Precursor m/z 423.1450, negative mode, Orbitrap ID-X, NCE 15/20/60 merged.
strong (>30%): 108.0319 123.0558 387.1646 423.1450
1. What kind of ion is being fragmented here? [M+Cl]-
2. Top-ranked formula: C19H24N4O5
3. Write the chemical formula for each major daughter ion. 387.1646 C19H23N4O5-, 123.0558 C6H7N2O-, 108.0319 C5H4N2O-
4. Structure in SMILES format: CCNC(=O)Nc1ccc(OCC(=O)NCc2cc(OC)cc(OC)c2)nc1
5. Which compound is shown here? N-[(3,5-DIMETHOXYPHENYL)METHYL]-2-({5-[(ETHYLCARBAMOYL)AMINO]PYRIDIN-2-YL}OXY)ACETAMIDE
